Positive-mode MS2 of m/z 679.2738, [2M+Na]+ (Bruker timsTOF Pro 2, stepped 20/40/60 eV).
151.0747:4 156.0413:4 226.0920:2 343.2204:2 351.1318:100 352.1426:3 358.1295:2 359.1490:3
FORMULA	C18H20N2O4
NAME	1-{5-methylfuro[3,2-b]pyridine-2-carbonyl}-octahydro-1H-indole-2-carboxylic acid
SMILES	Cc1ccc2oc(C(=O)N3C(C(=O)O)CC4CCCCC43)cc2n1
